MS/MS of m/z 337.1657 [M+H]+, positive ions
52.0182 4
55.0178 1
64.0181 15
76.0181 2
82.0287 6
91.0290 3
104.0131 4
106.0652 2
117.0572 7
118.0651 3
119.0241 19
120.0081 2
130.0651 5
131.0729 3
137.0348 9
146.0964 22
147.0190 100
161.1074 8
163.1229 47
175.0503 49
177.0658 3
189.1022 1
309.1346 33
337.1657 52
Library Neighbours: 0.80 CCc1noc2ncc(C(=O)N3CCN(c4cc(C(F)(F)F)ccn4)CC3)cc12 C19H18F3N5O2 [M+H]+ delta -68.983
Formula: C19H20N4O2
Fragments: 309.1346 C17H17N4O2+, 175.0503 C9H7N2O2+, 163.1229 C10H15N2+, 161.1074 C10H13N2+, 147.0190 C7H3N2O2+, 146.0964 C10H12N+, 119.0241 C6H3N2O+, 64.0181 C4H2N+
Neutral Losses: C2H4 (ethylene) to 309.1346
Groups: amide, pyridine, piperidine
Smiles: c12cc(C(=O)N3CCC(c4ccccn4)CC3)cnc1onc2CC
Instrument: Orbitrap ID-X, MSn scans merged into one pseudo-MS2
Collision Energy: merged NCE 20/30/40/60
